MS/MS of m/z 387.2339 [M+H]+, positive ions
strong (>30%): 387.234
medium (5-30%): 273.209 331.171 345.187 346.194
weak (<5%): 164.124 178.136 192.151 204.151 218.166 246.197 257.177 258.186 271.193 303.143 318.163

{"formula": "C20H30N6S", "fragments": "346.194 C17H26N6S+, 345.187 C17H25N6S+, 331.171 C16H23N6S+", "groups": "secondary amine; piperidine; pyrimidine", "smiles": "CC(C)c1cc(Sc2nnc(C3CCCNC3)n2C2CC2)nc(C(C)C)n1", "instrument": "Bruker timsTOF Pro 2", "collision_energy": "stepped 20/40/60 eV", "ccs": "192.1"}
